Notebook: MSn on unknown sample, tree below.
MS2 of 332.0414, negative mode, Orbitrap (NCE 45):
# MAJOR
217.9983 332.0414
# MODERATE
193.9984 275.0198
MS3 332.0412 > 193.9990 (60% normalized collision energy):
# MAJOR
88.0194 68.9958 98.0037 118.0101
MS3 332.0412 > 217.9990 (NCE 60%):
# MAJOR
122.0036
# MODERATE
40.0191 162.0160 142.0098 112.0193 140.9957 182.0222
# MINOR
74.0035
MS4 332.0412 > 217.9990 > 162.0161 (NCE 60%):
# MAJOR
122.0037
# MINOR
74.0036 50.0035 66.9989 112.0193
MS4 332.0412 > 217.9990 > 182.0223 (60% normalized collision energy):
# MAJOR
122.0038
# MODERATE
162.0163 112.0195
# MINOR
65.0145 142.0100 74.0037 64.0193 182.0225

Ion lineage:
C13H10ClF3N3O2- -(C6H6N2O2)-> C7H4ClF3N-
Question: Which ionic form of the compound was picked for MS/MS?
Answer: [M-H]-
Question: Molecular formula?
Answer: C13H11ClF3N3O2
Question: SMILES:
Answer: C(F)(F)(F)c1cc(Nc2cc(=O)n(C)c(=O)n2C)ccc1Cl
Question: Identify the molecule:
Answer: 6-[4-chloro-3-(trifluoromethyl)anilino]-1,3-dimethyl-2,4(1H,3H)-pyrimidinedione
